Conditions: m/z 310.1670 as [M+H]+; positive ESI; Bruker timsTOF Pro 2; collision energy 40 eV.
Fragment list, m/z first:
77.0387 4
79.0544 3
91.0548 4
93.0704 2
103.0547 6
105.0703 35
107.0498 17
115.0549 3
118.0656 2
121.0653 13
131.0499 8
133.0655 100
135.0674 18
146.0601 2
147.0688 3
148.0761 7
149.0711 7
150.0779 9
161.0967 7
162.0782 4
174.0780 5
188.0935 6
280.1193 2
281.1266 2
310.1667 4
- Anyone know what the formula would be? C17H19N5O
- Proposed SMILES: CCOc1ccc(C2CC2Nc2ccc3nnc(C)n3n2)cc1
